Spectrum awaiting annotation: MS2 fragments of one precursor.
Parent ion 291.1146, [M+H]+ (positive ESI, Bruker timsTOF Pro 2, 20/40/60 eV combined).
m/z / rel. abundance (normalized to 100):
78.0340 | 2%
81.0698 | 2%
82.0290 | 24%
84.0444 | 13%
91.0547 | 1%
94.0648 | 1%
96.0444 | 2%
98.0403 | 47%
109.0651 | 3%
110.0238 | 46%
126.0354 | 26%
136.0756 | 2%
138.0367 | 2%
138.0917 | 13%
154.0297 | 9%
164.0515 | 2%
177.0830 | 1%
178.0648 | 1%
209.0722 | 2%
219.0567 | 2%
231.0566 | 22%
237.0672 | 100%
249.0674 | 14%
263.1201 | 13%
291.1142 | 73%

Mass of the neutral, [M+H]+ basis: 291.1146 - 1.0073 = 290.1073 Da
Candidates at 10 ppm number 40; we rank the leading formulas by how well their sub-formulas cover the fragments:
C8H15FN8OS -0.1 ppm, 100%
C15H15FN2O3 +2.3 ppm, 100%
C9H16FN6O2P +5.8 ppm, 100%
C8H12F2N8O2 +7.6 ppm, 100%
C10H16ClFN6O +5.2 ppm, 99%
Coverage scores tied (C15H15FN2O3, C8H12F2N8O2); formula set to C15H15FN2O3 (+2.3 ppm, RDBE 9).
Assign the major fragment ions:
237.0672 C11H10FN2O3+, loss of C4H6
126.0354 C6H5FNO+, loss of C9H11NO2
110.0238 C5H4NO2+, loss of C10H12FNO
98.0403 C5H5FN+, loss of C10H11NO3
82.0290 C4H4NO+, loss of C11H12FNO2
Correct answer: Cc1cc(C(=O)Nc2ccc(F)cc2OCC2CC2)on1 with formula C15H15FN2O3
